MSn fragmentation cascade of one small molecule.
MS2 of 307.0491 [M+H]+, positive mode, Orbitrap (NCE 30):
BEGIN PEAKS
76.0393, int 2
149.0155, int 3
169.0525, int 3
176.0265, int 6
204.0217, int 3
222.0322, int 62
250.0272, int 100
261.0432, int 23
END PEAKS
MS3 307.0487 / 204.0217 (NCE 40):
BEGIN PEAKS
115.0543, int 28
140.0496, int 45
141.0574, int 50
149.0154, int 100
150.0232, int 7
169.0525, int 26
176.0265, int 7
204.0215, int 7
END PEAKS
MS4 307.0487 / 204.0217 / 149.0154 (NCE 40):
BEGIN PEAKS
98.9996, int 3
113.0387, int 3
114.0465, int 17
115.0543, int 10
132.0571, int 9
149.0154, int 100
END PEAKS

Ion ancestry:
C14H12ClN2O4+, minus C3H5NO3 gives C11H7ClNO+, minus C2HNO gives C9H6Cl+
formula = C14H11ClN2O4
class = Amino acids, peptides, and analogues
smiles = O=C(O)CNC(=O)c1ncc(-c2cccc(Cl)c2)cc1O
name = Vadadustat
